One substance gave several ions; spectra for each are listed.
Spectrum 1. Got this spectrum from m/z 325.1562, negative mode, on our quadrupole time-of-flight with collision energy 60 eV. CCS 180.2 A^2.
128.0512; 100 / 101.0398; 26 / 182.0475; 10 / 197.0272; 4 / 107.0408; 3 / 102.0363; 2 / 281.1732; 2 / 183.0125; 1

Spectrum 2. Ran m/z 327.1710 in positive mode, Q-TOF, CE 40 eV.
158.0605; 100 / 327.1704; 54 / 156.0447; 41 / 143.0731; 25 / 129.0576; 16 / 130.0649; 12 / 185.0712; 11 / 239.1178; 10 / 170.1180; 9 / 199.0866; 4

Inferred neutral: 326.1635 from 325.1562 as [M-H]-; 326.1637 from 327.1710 as [M+H]+
Give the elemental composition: C19H22N2O3. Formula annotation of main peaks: from the [M+H]+ precursor, 185.0712 C11H9N2O+, 158.0605 C10H8NO+, 156.0447 C10H6NO+, 130.0649 C9H8N+, 129.0576 C9H7N+. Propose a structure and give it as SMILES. CC(C)(C(=O)O)C1CCCN(C(=O)c2cccc3cnccc23)C1.
